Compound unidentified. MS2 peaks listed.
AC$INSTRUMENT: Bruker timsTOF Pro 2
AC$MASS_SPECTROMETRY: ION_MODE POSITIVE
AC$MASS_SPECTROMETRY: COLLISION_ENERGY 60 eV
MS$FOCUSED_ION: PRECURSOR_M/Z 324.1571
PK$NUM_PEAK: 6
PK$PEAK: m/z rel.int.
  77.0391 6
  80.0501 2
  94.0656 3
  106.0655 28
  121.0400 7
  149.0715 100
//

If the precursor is [M+H]+, then M = 324.1571 - 1.0073 = 323.1498 Da.
formula_candidates=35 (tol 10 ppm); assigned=C16H17N7O; error=+1.1 ppm; rdbe=12
Fragment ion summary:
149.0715 C8H9N2O+, loss of C8H9N5
121.0400 C6H5N2O+, loss of C10H13N5
106.0655 C7H8N+, loss of C9H10N6O
94.0656 C6H8N+, loss of C10H10N6O
77.0391 C6H5+, loss of C10H13N7O; phenyl
Portions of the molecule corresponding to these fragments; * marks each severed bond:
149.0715 *C(=O)c1[nH]nc2c1CCCC2
106.0655 *Cc1ccc(N*)cc1
94.0656 *Nc1ccc(*)cc1
77.0391 *c1ccc(*)cc1
Conclusion: N-{4-[(1H-1,2,3,4-tetrazol-5-yl)methyl]phenyl}-4,5,6,7-tetrahydro-2H-indazole-3-carboxamide, C16H17N7O, O=C(Nc1ccc(Cc2nnn[nH]2)cc1)c1[nH]nc2c1CCCC2.
